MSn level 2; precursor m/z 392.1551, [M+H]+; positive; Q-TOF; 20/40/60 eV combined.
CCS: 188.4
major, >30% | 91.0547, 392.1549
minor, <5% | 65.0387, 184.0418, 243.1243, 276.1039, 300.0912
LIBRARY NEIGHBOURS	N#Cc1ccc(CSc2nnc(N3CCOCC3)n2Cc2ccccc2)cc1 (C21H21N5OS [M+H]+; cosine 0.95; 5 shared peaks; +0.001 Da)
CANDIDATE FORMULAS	C21H21N5OS (+2.9 ppm), C18H27F2NO2S2 (+6.9 ppm), C15H32Cl2NO4P (+8.2 ppm); 112 CHNOPSFCl formulas within 10 ppm
FORMULA	C21H21N5OS
PRECURSOR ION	C21H22N5OS+
GROUPS	nitrile; thioether; benzene ring; morpholine
SMILES	N#Cc1cccc(CSc2nnc(N3CCOCC3)n2Cc2ccccc2)c1
NAME	3-({[4-benzyl-5-(morpholin-4-yl)-4H-1,2,4-triazol-3-yl]sulfanyl}methyl)benzonitrile
